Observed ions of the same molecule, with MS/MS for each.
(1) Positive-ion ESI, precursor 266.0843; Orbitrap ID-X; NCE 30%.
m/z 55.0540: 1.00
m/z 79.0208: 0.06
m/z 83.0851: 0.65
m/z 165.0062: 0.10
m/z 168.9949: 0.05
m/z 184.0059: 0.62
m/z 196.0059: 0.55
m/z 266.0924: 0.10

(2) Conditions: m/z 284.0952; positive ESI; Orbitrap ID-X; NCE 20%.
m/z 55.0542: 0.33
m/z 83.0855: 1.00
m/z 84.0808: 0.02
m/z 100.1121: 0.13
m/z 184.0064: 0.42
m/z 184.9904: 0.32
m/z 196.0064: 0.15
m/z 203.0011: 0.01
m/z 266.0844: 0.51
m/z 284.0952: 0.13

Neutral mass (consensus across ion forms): 283.0876 from 266.0843 as [M+H-H2O]+, 283.0879 from 284.0952 as [M+H]+
Q: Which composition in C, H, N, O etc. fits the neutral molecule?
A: C13H17NO4S
Q: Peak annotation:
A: from the [M+H-H2O]+ precursor, 196.0059 C8H6NO3S+, 184.0059 C7H6NO3S+, 168.9949 C7H5O3S+, 83.0851 C6H11+, 55.0540 C4H7+
Q: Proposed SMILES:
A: CC1CCCCN1S(=O)(=O)c1ccccc1C(=O)O
Q: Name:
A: 2-[(2-methylpiperidin-1-yl)sulfonyl]benzoic acid
